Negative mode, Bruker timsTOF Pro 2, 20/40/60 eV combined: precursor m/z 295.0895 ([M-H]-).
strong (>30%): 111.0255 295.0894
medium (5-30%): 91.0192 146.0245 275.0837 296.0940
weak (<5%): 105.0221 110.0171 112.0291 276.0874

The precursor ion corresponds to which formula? C17H12FN2O2-. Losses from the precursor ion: FH (hydrogen fluoride) to 275.0837. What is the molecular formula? C17H13FN2O2. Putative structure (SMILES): O=C(NCc1ccnc2ccccc12)c1ccc(O)cc1F.
